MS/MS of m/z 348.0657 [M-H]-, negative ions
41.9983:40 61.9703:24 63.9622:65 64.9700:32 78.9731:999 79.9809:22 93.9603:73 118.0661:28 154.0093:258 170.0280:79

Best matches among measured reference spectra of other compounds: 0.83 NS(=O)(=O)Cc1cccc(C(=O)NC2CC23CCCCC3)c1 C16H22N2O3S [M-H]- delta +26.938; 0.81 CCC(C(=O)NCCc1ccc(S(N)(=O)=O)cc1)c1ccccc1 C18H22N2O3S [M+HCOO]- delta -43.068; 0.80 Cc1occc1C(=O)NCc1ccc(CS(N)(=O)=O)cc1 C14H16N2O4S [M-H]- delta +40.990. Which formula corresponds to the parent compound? C15H15N3O5S. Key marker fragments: 41.9983 = cyanate. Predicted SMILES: NS(=O)(=O)c1ccc(CCNC(=O)c2ccnc(C(=O)O)c2)cc1. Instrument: Orbitrap ID-X. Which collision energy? 60% (normalized).
